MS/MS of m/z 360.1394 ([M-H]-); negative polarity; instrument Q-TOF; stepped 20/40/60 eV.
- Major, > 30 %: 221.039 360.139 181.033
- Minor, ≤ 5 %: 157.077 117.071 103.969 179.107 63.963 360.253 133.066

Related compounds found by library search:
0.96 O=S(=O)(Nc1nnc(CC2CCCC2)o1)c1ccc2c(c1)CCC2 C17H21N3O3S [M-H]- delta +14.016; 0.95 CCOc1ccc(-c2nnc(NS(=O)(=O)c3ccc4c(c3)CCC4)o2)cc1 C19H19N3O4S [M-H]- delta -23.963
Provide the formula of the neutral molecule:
C18H23N3O3S
Which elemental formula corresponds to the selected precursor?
C18H22N3O3S-
functional_groups:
sulfonamide; benzene ring
What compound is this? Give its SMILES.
O=S(=O)(Nc1nnc(CC2CCCCC2)o1)c1ccc2c(c1)CCC2
